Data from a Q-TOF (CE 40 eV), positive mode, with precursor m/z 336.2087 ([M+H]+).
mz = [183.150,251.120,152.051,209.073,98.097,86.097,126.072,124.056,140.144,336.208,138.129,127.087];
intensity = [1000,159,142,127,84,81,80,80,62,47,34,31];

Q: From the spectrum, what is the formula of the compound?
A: C18H26FN3O2
Q: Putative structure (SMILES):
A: Cc1ccc(NC(=O)C(=O)NCC(C)CN2CCCCC2)cc1F
